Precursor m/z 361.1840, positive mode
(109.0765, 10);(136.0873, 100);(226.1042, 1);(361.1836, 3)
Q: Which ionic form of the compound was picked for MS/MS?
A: [M+H]+
Q: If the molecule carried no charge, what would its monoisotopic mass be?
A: 360.1762
Q: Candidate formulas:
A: C19H22F2N4O (+1.5 ppm), C18H27ClF2N2O (-3.5 ppm), C16H28F4O2S (+5.9 ppm), C16H26F2N4OS (-7.8 ppm); 62 CHNOPSFCl formulas within 10 ppm
Q: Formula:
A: C19H22F2N4O
Q: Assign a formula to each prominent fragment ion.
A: 136.0873 C7H10N3+; 109.0765 C6H9N2+
Q: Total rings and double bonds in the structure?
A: 10
Q: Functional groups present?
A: amide; secondary amine; benzene ring; piperidine; pyrazole; aryl fluoride
Q: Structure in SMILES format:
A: Cn1ncc2c1CCNC2C(=O)N1CCC(c2ccc(F)cc2F)CC1
Q: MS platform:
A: Bruker timsTOF Pro 2
Q: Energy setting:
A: stepped 20/40/60 eV
Q: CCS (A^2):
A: 190.9
